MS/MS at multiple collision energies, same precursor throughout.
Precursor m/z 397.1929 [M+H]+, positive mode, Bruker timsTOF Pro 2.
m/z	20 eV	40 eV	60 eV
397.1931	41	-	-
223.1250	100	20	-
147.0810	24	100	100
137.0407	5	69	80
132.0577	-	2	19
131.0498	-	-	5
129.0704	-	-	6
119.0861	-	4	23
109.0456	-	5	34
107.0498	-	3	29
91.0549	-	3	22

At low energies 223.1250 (C12H16FN2O+) dominates the spectrum; 147.0810 (C10H11O+) does so at high energies.
FORMULA	C23H25FN2O3
SMILES	Cc1ccc(C(=O)N2CCN(C(=O)C3CCCc4c(O)cccc43)CC2)cc1F
